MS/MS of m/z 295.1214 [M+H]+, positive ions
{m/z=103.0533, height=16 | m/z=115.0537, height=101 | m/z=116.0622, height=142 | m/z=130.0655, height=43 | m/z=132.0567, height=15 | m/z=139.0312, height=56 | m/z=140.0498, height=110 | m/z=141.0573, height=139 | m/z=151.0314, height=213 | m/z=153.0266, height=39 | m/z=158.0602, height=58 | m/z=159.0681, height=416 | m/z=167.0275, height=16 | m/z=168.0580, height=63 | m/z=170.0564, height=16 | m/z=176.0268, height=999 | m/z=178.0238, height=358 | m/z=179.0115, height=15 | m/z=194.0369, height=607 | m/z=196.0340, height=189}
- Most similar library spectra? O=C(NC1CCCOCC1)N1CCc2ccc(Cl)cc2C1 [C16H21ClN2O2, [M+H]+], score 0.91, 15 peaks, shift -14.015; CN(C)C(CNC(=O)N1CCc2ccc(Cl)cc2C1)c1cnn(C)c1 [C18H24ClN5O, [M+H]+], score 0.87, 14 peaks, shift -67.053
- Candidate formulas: C15H19ClN2O2 (+2.1 ppm), C13H18N4O2S (-3.1 ppm), C11H17F3N4S (+5.2 ppm), C10H16F6N2O (-8.7 ppm); 33 CHNOPSFCl formulas within 10 ppm
- What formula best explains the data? C15H19ClN2O2
- Peak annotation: 194.0369 C10H9ClNO+, 176.0268 C10H7ClN+, 151.0314 C9H8Cl+
- Which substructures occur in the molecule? urea, benzene ring, aryl chloride
- SMILES: O=C(NC1CCOCC1)N1CCc2ccc(Cl)cc2C1
- Which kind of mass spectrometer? Bruker timsTOF Pro 2
- Energy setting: 40 eV
- Collision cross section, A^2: 170.9
